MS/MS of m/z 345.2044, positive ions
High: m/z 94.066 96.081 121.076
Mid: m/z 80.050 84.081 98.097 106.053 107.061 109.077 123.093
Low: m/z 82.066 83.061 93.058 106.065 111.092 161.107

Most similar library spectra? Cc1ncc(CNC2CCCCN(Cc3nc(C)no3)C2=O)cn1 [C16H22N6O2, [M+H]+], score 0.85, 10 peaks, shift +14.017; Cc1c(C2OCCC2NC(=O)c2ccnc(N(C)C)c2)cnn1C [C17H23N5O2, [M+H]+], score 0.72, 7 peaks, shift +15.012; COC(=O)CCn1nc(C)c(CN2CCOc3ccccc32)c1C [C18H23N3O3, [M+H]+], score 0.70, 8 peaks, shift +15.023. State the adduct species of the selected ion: [M+H]+. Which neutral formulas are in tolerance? C17H24N6O2 (+3.0 ppm), C18H29FO5 (-8.1 ppm), C22H24N4 (-8.6 ppm); 37 CHNOPSFCl formulas within 10 ppm. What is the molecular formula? C17H24N6O2. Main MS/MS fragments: 121.076 C7H9N2+, 96.081 C6H10N+, 94.066 C6H8N+. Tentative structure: c1nc(CC)ncc1CNC1CCCCN(Cc2nc(C)no2)C1=O. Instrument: Bruker timsTOF Pro 2. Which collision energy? 60 eV. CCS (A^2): 174.9.
